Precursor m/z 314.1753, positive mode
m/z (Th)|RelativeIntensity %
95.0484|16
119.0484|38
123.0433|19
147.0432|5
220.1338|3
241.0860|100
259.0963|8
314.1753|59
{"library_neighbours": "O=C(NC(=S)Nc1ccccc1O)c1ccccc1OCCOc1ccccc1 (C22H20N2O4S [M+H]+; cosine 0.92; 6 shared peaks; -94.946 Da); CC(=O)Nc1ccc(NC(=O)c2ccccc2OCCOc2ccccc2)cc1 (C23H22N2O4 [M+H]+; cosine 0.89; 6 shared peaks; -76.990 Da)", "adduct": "[M+H]+", "neutral_mass": "313.1678", "candidate_formulas": "C11H25ClFN5O2 (-0.2 ppm), C19H23NO3 (+0.7 ppm), C14H26F3NOS (-2.2 ppm); 14 CHNOPSFCl formulas within 5 ppm", "formula": "C19H23NO3", "fragments": "241.0860 C15H13O3+", "smiles": "C(=O)(c1ccccc1OCCOc1ccccc1)N(CC)CC", "instrument": "Orbitrap ID-X", "collision_energy": "NCE 20%"}
